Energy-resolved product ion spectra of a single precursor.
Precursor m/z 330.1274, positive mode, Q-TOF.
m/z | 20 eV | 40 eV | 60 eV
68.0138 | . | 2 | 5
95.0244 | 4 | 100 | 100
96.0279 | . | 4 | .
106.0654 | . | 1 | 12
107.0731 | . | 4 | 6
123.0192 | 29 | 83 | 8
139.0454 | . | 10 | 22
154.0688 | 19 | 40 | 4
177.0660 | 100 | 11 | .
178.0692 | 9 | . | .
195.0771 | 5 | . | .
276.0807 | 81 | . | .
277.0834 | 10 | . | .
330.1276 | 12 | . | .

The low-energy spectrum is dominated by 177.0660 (C9H9N2O2+), the high-energy spectrum by 95.0244 (C4H3N2O+).
Q: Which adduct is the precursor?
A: [M+H]+
Q: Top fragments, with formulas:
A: 276.0807 C13H14N3O2S+, 177.0660 C9H9N2O2+, 154.0688 C8H12NS+, 139.0454 C7H9NS+, 123.0192 C5H3N2O2+, 106.0654 C7H8N+, 95.0244 C4H3N2O+
Q: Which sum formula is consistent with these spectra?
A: C17H19N3O2S
Q: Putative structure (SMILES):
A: CSc1cccc(N(C)C(=O)c2cnc(OCC3CC3)cn2)c1
